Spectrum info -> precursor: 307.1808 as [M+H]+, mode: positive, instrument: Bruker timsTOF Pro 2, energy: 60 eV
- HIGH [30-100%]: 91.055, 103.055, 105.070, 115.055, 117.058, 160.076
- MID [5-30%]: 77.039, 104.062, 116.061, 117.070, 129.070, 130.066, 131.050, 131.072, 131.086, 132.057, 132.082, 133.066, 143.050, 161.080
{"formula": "C20H22N2O", "smiles": "C1NCCc2cccc(C(=O)N3CCC(c4ccccc4)C3)c21", "name": "8-(3-phenylpyrrolidine-1-carbonyl)-1,2,3,4-tetrahydroisoquinoline"}
